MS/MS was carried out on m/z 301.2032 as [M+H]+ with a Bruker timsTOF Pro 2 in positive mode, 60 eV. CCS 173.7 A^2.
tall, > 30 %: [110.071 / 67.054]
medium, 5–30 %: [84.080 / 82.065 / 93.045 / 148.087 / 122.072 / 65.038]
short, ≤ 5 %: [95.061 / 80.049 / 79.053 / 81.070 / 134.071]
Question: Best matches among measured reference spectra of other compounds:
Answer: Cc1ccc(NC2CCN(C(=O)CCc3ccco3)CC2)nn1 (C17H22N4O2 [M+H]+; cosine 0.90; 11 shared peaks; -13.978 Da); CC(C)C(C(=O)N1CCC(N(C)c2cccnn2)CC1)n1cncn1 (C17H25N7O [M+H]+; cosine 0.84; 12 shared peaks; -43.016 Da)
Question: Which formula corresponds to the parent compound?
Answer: C17H24N4O
Question: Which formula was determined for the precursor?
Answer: C17H25N4O+
Question: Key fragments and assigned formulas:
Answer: 148.087 C8H10N3+; 122.072 C6H8N3+; 110.071 C5H8N3+; 93.045 C5H5N2+; 84.080 C5H10N+; 82.065 C5H8N+; 67.054 C5H7+; 65.038 C5H5+
Question: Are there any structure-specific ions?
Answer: 84.080 = tetrahydropyridinium (piperidine type)
Question: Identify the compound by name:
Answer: 2-(cyclopent-2-en-1-yl)-1-{4-[(6-methylpyridazin-3-yl)amino]piperidin-1-yl}ethan-1-one
Question: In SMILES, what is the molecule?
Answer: Cc1ccc(NC2CCN(C(=O)CC3C=CCC3)CC2)nn1
